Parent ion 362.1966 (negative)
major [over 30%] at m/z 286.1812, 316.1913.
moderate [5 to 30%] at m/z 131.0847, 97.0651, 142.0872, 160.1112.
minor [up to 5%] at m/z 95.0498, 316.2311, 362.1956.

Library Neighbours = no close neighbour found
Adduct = [M+HCOO]-
Candidate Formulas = C17H29F2NS (-1.5 ppm), C14H27F4NO2 (+1.9 ppm), C19H27NO3 (-2.2 ppm), C16H28FNO4 (-5.8 ppm); 13 CHNOPSFCl formulas within 10 ppm
Formula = C19H27NO3
Rdbe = 7
Smiles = N1(C(=O)C2(O)CCCCC2)CCCC(CO)(c2ccccc2)C1
Instrument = Bruker timsTOF Pro 2
Collision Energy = 20/40/60 eV combined
Ccs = 186.2
